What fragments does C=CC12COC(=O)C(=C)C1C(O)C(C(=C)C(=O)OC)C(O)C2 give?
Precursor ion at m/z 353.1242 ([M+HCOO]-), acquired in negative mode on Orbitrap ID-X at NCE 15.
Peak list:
44.9978=100 (CHO2-), 191.0558=17
